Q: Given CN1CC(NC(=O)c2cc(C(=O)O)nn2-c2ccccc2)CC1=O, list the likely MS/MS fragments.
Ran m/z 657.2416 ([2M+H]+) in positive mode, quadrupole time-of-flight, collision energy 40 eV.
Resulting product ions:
- over 30%: 98.0606 [C5H8NO+]; 311.1152 [C16H15N4O3+]; 329.1241 [C16H17N4O4+]
- 5 to 30%: 216.0434
